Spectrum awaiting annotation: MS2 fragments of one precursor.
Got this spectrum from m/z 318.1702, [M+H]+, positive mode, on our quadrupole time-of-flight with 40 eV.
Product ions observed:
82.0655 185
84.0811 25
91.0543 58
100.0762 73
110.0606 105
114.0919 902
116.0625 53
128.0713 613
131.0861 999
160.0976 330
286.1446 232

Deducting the [M+H]+ adduct from the precursor gives 318.1702 - 1.0073 = 317.1629 Da.
Entry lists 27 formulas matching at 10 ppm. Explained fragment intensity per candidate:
C18H23NO4 +0.7 ppm, 100%
C12H24N5O3P +3.9 ppm, 100%
C11H20FN7O3 +5.5 ppm, 94%
Tied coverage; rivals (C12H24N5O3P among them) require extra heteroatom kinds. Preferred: C18H23NO4, +0.7 ppm, RDBE 8.
Fragment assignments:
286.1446 C17H20NO3+, loss of methanol (CH4O)
160.0976 C7H14NO3+, loss of C11H10O
131.0861 C10H11+, loss of C8H13NO4
128.0713 C6H10NO2+, loss of C12H14O2
114.0919 C6H12NO+, loss of C12H12O3
Structural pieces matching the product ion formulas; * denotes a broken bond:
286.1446 *CC1(C(=O)O)CCCN1C(=O)Cc1ccc2c(c1)CCC2
160.0976 *N1CCCC1(COC)C(=O)O
131.0861 *Cc1ccc2c(c1)CCC2
128.0713 *CC1(C(=O)O)CCCN1*
Pretty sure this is OC(=O)C1(COC)CCCN1C(=O)Cc1ccc2c(c1)CCC2 - formula checks out as C18H23NO4.
